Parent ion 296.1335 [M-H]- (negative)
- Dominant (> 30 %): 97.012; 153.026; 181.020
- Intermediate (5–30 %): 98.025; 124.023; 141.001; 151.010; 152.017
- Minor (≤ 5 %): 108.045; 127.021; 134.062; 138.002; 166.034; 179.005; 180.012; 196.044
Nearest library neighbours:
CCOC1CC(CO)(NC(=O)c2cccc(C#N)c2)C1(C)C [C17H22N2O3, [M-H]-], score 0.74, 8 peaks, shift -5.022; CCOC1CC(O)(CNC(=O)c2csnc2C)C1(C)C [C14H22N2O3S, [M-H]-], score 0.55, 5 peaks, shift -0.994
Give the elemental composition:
C15H23NO3S
Assign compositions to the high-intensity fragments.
181.020 C8H7NO2S-; 153.026 C7H7NOS-; 151.010 C7H5NOS-; 124.023 C6H6NS-; 97.012 C5H5S-
Neutral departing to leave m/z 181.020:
C7H15O
Annotation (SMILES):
CCOC1CC(CO)(NC(=O)c2cscc2C)C1(C)C
Instrument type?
Bruker timsTOF Pro 2
Energy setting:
40 eV
